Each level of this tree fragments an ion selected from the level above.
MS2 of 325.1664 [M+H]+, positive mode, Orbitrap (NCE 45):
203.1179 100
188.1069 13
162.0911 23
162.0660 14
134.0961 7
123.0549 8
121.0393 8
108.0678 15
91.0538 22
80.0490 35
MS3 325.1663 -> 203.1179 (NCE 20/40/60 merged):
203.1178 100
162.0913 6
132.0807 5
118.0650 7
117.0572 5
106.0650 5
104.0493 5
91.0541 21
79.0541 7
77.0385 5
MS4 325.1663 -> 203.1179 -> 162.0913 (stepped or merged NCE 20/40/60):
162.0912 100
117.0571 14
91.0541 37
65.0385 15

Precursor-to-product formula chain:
C18H21N4O2+ -(C6H6N2O)-> C12H15N2O+ -(C2H3N)-> C10H12NO+
Elemental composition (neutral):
C18H20N4O2
SMILES:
CC(=NNC(=O)c1cccnc1)c1ccc(N2CCOCC2)cc1
